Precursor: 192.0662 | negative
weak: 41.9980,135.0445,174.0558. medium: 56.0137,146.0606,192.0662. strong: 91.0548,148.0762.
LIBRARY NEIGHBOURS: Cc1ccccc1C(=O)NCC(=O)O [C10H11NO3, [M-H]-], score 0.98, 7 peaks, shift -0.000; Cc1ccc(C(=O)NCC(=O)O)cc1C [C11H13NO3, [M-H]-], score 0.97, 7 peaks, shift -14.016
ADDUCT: [M-H]-
FORMULA: C10H11NO3
CLASS: Carboxylic acids and derivatives
SMILES: Cc1ccc(C(=O)NCC(=O)O)cc1
NAME: 4-Methylhippuric acid
INSTRUMENT: Orbitrap ID-X
COLLISION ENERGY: NCE 30
